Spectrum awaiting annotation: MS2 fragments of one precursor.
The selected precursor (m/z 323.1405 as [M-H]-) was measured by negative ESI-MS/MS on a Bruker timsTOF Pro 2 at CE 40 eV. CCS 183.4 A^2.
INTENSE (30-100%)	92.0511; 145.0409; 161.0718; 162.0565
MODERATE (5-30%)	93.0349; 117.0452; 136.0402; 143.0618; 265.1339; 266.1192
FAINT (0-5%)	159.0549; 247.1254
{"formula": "C19H20N2O3", "smiles": "NC(=O)COc1ccccc1C(=O)NC1CC(c2ccccc2)C1"}
